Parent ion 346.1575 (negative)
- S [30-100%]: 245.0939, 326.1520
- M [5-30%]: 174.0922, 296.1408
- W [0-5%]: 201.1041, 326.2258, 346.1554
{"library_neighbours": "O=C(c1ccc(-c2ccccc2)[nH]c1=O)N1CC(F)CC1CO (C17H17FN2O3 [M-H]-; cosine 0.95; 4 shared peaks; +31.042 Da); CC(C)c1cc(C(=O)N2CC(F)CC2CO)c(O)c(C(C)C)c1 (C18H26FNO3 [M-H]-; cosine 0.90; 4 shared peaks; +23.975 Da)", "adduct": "[M-H]-", "candidate_formulas": "C18H22FN3O3 (+0.7 ppm), C9H27FN7O2PS (-6.0 ppm), C11H27F2N5OS2 (+6.5 ppm), C13H28F2NO5P (-7.3 ppm), C14H28ClF2NO4 (-7.8 ppm); 49 CHNOPSFCl formulas within 10 ppm", "formula": "C18H22FN3O3", "fragments": "326.1520 C18H20N3O3-, 296.1408 C17H18N3O2-", "rdbe": "9", "smiles": "CC(C)c1cccc(-n2cc(O)c(C(=O)N3CC(F)CC3CO)n2)c1", "instrument": "Bruker timsTOF Pro 2", "collision_energy": "20 eV", "ccs": "192.1"}
